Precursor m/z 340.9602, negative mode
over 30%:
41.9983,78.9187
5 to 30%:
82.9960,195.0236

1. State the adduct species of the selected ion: [M-H]-
2. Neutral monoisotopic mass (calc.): 341.9674
3. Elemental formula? C12H11BrN2O3S
4. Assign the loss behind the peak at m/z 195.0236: C4H3BrO
5. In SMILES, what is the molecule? O=C(NCCNC(=O)c1cccs1)c1ccc(Br)o1
6. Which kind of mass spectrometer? Orbitrap ID-X
7. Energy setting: NCE 30%
